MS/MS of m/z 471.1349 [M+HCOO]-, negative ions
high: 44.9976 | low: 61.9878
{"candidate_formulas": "C22H28Cl2O4 (+0.5 ppm), C14H28F2O10S (-1.0 ppm), C21H22N4O4S (+1.2 ppm), C16H20ClF5N6 (+2.1 ppm), C22H23FN4S2 (+4.4 ppm); 119 CHNOPSFCl formulas within 5 ppm", "formula": "C21H22N4O4S", "precursor_ion": "C22H23N4O6S-", "groups": "sulfonamide; benzene ring; imidazole", "smiles": "CC(C)c1nc2ccccc2n1C1CN(S(=O)(=O)c2ccc3oc(=O)n(C)c3c2)C1", "instrument": "Orbitrap ID-X", "collision_energy": "NCE 20"}
